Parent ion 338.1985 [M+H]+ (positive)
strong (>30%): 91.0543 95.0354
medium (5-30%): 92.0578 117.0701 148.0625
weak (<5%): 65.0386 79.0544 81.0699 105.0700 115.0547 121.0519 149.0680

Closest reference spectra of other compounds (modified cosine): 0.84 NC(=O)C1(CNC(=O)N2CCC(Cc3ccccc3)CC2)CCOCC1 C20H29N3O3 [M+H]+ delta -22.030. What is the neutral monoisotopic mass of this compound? 337.1903. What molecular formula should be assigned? C19H23N5O. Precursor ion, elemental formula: C19H24N5O+. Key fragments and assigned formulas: 148.0625 C6H6N5+; 121.0519 C5H5N4+; 117.0701 C9H9+; 115.0547 C9H7+; 91.0543 C7H7+; 81.0699 C6H9+. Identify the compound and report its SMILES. COCc1cc(NCC2(c3ccccc3)CCCC2)n2ncnc2n1. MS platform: Bruker timsTOF Pro 2. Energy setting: 60 eV. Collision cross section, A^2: 178.4.
